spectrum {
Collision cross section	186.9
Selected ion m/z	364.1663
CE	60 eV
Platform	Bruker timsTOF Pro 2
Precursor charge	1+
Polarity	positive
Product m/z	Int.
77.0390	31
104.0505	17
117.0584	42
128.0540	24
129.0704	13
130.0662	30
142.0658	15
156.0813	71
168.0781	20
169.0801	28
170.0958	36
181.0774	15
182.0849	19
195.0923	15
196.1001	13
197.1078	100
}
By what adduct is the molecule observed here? [M+H]+. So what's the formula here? C21H21N3O3. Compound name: 2-[4-({1-phenyl-1H,4H,5H,6H-cyclopenta[c]pyrazol-3-yl}methoxy)phenoxy]acetamide. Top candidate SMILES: NC(=O)COc1ccc(OCc2nn(-c3ccccc3)c3c2CCC3)cc1.
